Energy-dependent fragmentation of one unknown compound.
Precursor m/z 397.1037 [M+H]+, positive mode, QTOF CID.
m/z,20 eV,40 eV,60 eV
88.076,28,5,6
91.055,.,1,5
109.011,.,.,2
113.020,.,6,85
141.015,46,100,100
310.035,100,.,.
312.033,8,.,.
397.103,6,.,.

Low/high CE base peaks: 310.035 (C14H10F2NO3S+) / 141.015 (C7H3F2O+).
Formula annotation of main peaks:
310.035 C14H10F2NO3S+; 141.015 C7H3F2O+; 113.020 C6H3F2+; 88.076 C4H10NO+
Composition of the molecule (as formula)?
C18H18F2N2O4S
Compound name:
3,5-difluoro-N-{[2-(morpholine-4-sulfonyl)phenyl]methyl}benzamide
Resolved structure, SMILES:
Fc1cc(F)cc(C(=O)NCc2ccccc2S(=O)(=O)N2CCOCC2)c1
